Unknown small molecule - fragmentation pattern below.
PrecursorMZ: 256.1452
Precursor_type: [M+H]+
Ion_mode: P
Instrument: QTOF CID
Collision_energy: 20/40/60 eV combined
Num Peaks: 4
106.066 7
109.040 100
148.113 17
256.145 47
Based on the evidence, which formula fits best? C15H17N3O. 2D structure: Cc1cc(C(=O)N2CCCCc3ccccc32)[nH]n1.
